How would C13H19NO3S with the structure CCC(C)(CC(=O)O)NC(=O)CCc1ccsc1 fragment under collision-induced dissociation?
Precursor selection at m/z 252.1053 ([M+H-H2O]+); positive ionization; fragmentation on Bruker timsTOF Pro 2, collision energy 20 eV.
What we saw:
72.081 158 C4H10N+
97.065 999 C6H9O+
114.091 68 C6H12NO+
139.021 113 C7H7OS+
156.050 108 C7H10NOS+
210.095 68 C11H16NOS+
252.106 74 C13H18NO2S+
